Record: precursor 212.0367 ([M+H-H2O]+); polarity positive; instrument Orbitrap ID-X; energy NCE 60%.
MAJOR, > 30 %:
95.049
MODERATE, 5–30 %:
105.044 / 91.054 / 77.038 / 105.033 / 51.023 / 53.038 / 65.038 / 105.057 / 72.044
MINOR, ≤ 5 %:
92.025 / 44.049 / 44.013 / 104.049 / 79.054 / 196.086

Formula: C9H11NO4S
Fragments: 105.033 C7H5O+; 95.049 C6H7O+; 92.025 C6H4O+; 77.038 C6H5+; 44.049 C2H6N+
Diagnostic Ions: 105.033 = benzoyl; 77.038 = phenyl
Smiles: CN(C)S(=O)(=O)c1ccccc1C(=O)O
